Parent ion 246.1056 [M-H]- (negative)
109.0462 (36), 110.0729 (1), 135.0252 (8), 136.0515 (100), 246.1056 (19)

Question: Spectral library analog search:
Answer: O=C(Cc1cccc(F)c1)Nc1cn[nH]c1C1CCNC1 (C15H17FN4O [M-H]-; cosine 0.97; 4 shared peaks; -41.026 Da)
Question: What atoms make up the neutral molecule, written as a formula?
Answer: C13H14FN3O
Question: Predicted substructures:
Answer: amide; benzene ring; pyrazole; aryl fluoride
Question: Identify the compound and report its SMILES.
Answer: Cc1n[nH]c(NC(=O)Cc2cccc(F)c2)c1C
Question: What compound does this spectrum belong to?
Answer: N-(3,4-dimethyl-1H-pyrazol-5-yl)-2-(3-fluorophenyl)acetamide
Question: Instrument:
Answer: Bruker timsTOF Pro 2
Question: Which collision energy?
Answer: 20 eV
Question: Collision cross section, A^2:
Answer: 159.2
